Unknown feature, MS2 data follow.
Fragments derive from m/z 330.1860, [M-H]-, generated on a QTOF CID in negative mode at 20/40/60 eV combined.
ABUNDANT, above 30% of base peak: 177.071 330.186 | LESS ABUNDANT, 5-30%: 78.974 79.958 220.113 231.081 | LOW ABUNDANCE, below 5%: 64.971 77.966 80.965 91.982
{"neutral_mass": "331.1930", "precursor_ion": "C15H28N3O3S-", "fragments": "231.081 C9H15N2O3S-, 220.113 C8H18N3O2S-, 79.958 O3S-", "formula": "C15H29N3O3S", "rdbe": "3", "smiles": "CC1CCCN(S(=O)(=O)NCCNC(=O)CC2CCCC2)C1", "name": "2-cyclopentyl-N-(2-{[(3-methylpiperidin-1-yl)sulfonyl]amino}ethyl)acetamide"}
